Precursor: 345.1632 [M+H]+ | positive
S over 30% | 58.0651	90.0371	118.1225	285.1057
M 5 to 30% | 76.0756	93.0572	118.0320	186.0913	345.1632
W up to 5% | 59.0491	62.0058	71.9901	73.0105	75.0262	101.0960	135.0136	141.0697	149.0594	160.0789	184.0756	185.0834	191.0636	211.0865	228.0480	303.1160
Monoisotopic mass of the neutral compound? 344.1558. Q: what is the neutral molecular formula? C19H24N2O2S. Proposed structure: CC(C)OCCCNC(=S)Nc1ccc(Oc2ccccc2)cc1. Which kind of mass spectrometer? Orbitrap ID-X. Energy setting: merged NCE 20/30/60.
